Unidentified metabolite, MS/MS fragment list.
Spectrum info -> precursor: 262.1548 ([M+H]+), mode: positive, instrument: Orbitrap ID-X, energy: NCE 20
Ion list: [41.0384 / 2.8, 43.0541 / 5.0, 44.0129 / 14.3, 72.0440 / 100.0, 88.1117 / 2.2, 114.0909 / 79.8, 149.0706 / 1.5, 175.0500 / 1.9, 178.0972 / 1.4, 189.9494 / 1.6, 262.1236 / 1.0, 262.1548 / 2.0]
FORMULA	C14H19N3O2
SMILES	CCN(C(=O)NCc1noc2ccccc12)C(C)C
